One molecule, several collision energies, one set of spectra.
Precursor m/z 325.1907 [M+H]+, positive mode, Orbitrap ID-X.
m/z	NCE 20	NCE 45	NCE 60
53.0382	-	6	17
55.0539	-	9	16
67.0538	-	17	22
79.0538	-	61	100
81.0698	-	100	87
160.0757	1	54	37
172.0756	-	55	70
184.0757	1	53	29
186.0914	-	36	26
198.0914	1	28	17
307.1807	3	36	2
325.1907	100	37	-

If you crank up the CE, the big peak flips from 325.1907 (C20H25N2O2+) to 79.0538 (C6H7+).
1. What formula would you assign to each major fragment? 307.1807 C20H23N2O+; 198.0914 C13H12NO+; 186.0914 C12H12NO+; 184.0757 C12H10NO+; 172.0756 C11H10NO+; 160.0757 C10H10NO+; 81.0698 C6H9+; 79.0538 C6H7+
2. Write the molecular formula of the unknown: C20H24N2O2
3. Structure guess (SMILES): C=CC1CN2CCC1CC2C(O)c1ccnc2ccc(OC)cc12
